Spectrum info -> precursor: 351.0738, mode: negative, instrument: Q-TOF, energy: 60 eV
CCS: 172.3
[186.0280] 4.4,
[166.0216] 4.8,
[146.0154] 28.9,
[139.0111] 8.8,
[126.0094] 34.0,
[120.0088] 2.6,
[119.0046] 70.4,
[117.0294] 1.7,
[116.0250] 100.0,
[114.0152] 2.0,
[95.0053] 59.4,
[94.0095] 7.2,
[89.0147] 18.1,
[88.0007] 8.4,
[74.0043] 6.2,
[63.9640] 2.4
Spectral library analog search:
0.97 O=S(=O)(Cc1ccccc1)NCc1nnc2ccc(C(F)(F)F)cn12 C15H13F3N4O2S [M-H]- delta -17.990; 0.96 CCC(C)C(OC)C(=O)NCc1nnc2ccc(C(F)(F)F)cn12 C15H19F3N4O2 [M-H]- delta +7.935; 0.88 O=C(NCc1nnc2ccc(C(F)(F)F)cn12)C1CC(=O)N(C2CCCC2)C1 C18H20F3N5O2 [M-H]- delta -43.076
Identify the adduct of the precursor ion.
[M-H]-
Formulas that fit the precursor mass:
C12H15F3N4O3S (-1.8 ppm), C10H17FN6O3S2 (+6.6 ppm), C22H18Cl2 (+7.2 ppm), C8H19F2N4O5PS (+8.2 ppm); 127 CHNOPSFCl formulas within 10 ppm
Molecular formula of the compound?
C12H15F3N4O3S
Formula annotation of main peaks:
186.0280 C7H3F3N3-; 166.0216 C7H2F2N3-; 146.0154 C7HFN3-; 116.0250 C6H2N3-
Detected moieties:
methoxy; sulfonamide; pyridine; trifluoromethyl
SMILES:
COC(C)CS(=O)(=O)NCc1nnc2ccc(C(F)(F)F)cn12
Structure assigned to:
2-methoxy-N-{[6-(trifluoromethyl)-[1,2,4]triazolo[4,3-a]pyridin-3-yl]methyl}propane-1-sulfonamide
